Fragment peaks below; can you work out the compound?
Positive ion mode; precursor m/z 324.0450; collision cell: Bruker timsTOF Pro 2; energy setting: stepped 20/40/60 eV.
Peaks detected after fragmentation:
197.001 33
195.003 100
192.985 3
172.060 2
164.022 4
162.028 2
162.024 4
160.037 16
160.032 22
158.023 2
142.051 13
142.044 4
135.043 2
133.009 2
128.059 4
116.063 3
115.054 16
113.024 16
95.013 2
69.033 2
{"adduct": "[M+H]+", "precursor_ion": "C15H15ClNO3S+", "formula": "C15H14ClNO3S", "rdbe": "9", "name": "1-{[(5-chloro-3-methyl-1-benzothiophen-2-yl)methyl]carbamoyl}cyclopropane-1-carboxylic acid", "smiles": "Cc1c(CNC(=O)C2(C(=O)O)CC2)sc2ccc(Cl)cc12"}
